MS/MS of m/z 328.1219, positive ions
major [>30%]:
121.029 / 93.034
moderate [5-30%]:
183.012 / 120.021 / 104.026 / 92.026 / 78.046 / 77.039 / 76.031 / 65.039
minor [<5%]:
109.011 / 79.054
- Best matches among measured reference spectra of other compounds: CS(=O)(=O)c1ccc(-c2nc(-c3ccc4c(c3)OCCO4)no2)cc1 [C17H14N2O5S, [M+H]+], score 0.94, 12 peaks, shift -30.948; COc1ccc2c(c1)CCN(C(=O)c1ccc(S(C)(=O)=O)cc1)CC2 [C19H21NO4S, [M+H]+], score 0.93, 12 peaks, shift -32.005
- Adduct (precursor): [M+H]+
- Which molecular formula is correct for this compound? C15H21NO5S
- Deduce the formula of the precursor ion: C15H22NO5S+
- Fragment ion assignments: 183.012 C8H7O3S+; 104.026 C7H4O+; 93.034 C6H5O+; 77.039 C6H5+; 65.039 C5H5+
- What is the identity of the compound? 2-[N-(2,2-dimethylpropyl)-1-(4-methanesulfonylphenyl)formamido]acetic acid
- Canonical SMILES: CC(C)(C)CN(CC(=O)O)C(=O)c1ccc(S(C)(=O)=O)cc1
- MS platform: Bruker timsTOF Pro 2
- Energy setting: 60 eV
- Collision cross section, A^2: 180.2
